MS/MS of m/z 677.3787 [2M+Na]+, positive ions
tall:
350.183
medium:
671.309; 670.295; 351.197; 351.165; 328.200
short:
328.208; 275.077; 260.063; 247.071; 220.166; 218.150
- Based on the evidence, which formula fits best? C19H25N3O2
- Give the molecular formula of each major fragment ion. 350.183 C19H25N3NaO2+
- Proposed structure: N1(C(=O)c2cc(C)n[nH]2)CCC(CCc2ccc(OC)cc2)CC1
- Instrument: Bruker timsTOF Pro 2
- Energy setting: 60 eV
- CCS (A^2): 277.7
